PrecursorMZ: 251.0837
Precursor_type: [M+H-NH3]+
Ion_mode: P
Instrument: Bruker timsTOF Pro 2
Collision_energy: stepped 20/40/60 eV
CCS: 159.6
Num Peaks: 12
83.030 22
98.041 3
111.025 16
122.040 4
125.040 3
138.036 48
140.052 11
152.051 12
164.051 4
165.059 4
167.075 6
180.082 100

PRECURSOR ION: C12H12FN2O3+
FORMULA: C12H14FN3O3
RDBE: 7
SMILES: CC1CN(CC(=O)NC(N)=O)c2cccc(F)c2O1
